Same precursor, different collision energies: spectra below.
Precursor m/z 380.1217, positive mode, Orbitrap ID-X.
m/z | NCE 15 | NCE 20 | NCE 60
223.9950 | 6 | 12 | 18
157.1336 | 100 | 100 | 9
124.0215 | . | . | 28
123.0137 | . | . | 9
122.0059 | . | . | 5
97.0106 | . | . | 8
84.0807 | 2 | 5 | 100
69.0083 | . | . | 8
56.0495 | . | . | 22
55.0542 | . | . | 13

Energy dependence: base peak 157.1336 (C8H17N2O+) at low CE -> 84.0807 (C5H10N+) at high CE.
ADDUCT: [M+H]+
FRAGMENTS: 223.9950 C8H6N3OS2+; 157.1336 C8H17N2O+; 84.0807 C5H10N+; 56.0495 C3H6N+; 55.0542 C4H7+
FORMULA: C16H21N5O2S2
NAME: 4-(N-methylacetamido)-N-[3-(3-methylthiophen-2-yl)-1,2,4-thiadiazol-5-yl]piperidine-1-carboxamide
SMILES: CC(=O)N(C)C1CCN(C(=O)Nc2nc(-c3sccc3C)ns2)CC1
